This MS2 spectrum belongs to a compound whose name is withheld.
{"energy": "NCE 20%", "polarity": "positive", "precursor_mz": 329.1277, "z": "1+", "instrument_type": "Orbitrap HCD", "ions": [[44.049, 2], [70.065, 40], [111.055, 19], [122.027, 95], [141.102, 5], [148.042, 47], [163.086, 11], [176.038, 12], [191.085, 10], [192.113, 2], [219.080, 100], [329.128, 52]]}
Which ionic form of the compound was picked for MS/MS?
[M+H]+
Q: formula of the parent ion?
C13H21N4O4S+
Can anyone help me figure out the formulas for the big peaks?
219.080 C8H15N2O3S+, 122.027 C3H8NO2S+, 70.065 C4H8N+
Note: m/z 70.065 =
C4H8N+
Anything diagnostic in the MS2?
70.065 = pyrrolinium (proline/pyrrolidine immonium)
Formula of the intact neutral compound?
C13H20N4O4S
Which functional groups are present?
amide, sulfonamide, pyrrolidine
Candidate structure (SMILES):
Cc1ccc(OC2CCN(C(=O)CN(C)S(C)(=O)=O)C2)nn1
